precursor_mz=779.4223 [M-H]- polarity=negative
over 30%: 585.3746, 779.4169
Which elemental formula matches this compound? C41H64O14. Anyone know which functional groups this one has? carboxylic acid, alcohol, glycoside. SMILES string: CC1(C)CCC2(C(=O)O)CCC3(C)C(=CCC4C5(C)CCC(OC6OC(C(=O)O)C(OC7OCC(O)C(O)C7O)C(O)C6O)C(C)(C)C5CCC43C)C2C1O. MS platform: Orbitrap ID-X. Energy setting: NCE 20%.
